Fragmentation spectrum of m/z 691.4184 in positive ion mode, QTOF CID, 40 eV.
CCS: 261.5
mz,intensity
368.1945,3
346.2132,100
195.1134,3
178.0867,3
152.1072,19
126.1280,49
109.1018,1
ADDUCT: [2M+H]+
FORMULA: C19H27N3O3
FRAGMENTS: 346.2132 C19H28N3O3+; 152.1072 C9H14NO+; 126.1280 C8H16N+
RDBE: 8
GROUPS: amide; methoxy; urea; benzene ring; piperidine
SMILES: c1ccc(NC(=O)COC)cc1CNC(=O)N1CCCC2CCCC21
NAME: N-{[3-(2-methoxyacetamido)phenyl]methyl}-octahydro-1H-cyclopenta[b]pyridine-1-carboxamide
